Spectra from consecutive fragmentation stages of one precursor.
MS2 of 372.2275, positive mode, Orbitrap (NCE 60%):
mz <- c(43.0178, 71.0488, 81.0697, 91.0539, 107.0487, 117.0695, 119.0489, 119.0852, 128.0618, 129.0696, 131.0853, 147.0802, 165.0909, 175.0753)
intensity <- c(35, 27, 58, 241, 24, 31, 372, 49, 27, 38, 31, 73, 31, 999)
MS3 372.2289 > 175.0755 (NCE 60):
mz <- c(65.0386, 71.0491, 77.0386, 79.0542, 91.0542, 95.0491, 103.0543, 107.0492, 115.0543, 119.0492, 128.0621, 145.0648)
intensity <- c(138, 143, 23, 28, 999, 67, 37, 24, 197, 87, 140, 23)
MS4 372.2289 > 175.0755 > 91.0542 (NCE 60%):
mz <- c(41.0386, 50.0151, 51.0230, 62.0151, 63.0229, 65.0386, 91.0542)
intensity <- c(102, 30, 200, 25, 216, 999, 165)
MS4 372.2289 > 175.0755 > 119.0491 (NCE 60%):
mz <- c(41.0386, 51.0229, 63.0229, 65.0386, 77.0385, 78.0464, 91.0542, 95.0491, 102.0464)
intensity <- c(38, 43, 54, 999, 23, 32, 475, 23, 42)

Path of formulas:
C21H30N3O3+ -(C10H19N3O)-> C11H11O2+ -(C4H4O2)-> C7H7+
C21H30N3O3+ -(C10H19N3O)-> C11H11O2+ -(C3H4O)-> C8H7O+
- What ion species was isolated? [M+H]+
- What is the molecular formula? C21H29N3O3
- Elucidated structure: CCN1CCN(C2CCN(C(=O)c3cccc(C4CCOC4)c3)CC2)C1=O
